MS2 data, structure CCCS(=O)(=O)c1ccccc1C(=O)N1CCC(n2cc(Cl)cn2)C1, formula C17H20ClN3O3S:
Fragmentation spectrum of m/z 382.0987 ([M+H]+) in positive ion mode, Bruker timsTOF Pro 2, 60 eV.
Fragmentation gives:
168.996   100 (C7H5O3S+), 151.993   8, 141.001   8 (C6H5O2S+), 121.029   8, 113.006   12 (C5H5OS+), 104.026   37, 97.011   16 (C5H5S+), 76.032   6 (C6H4+)
